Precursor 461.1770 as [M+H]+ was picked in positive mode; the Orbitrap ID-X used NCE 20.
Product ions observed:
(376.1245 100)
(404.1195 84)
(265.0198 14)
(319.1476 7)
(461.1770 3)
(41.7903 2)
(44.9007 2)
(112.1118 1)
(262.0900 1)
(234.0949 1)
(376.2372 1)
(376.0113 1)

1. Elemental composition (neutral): C23H29ClN4O2S
2. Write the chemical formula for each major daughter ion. 404.1195 C20H23ClN3O2S+, 376.1245 C19H23ClN3OS+, 319.1476 C17H23N2O2S+, 265.0198 C12H10ClN2OS+
3. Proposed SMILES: C(CC1CCCC1)(NC(=O)c1ccc(CNc2cc(Cl)cnc2C)s1)C(=O)NC1CC1
